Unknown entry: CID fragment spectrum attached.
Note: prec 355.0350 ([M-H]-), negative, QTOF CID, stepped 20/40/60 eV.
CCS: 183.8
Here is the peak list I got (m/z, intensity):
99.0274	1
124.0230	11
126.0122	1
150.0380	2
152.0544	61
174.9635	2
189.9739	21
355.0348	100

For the [M-H]- case the neutral comes to 355.0350 + 1.0073 = 356.0423 Da.
formula_candidates=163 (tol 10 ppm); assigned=C15H17ClN2O2S2; error=+0.8 ppm; rdbe=8
Here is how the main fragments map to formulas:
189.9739 C6H5ClNO2S-, loss of C9H11NS
152.0544 C8H10NS-, loss of C7H6ClNO2S
124.0230 C6H6NS-, loss of C9H10ClNO2S
Fragment-to-structure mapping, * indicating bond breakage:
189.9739 *NS(=O)(=O)c1cccc(Cl)c1
152.0544 *Cc1nc2c(s1)CCCC2
Pretty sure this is 3-chloro-N-[2-(4,5,6,7-tetrahydro-1,3-benzothiazol-2-yl)ethyl]benzene-1-sulfonamide, C15H17ClN2O2S2, SMILES O=S(=O)(NCCc1nc2c(s1)CCCC2)c1cccc(Cl)c1.
